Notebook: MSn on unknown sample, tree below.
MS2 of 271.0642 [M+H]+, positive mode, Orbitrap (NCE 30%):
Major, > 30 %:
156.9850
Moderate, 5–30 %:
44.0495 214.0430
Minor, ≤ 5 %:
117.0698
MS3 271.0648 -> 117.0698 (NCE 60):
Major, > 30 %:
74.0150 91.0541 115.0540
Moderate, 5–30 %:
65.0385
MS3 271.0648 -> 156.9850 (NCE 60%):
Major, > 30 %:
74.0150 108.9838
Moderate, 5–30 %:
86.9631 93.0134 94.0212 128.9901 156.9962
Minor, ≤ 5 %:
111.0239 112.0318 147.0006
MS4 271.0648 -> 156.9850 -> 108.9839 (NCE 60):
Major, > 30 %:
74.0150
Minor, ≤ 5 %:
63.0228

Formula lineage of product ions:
C12H13ClFN2O2+ -(C5H10N2O)-> C7H3ClFO+ -(CHFO)-> C6H2Cl+
formula: C12H12ClFN2O2
smiles: Fc1cccc(C(=O)N2CCCNC(=O)C2)c1Cl
